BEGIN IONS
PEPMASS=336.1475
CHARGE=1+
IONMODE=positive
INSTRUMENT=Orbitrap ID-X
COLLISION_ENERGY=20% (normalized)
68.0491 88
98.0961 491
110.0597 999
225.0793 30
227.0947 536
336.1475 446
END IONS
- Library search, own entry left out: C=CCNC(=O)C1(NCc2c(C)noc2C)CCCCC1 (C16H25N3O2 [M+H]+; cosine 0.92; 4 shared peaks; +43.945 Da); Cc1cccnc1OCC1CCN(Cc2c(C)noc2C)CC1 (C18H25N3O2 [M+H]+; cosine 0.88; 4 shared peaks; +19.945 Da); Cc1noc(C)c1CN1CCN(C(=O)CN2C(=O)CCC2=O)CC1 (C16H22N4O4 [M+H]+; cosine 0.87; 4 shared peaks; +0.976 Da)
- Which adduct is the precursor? [M+H]+
- Formula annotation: C17H22ClN3O2
- In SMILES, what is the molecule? Cc1noc(C)c1CN1CCC(COc2ccncc2Cl)CC1
- Chemical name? 3-chloro-4-({1-[(3,5-dimethyl-1,2-oxazol-4-yl)methyl]piperidin-4-yl}methoxy)pyridine
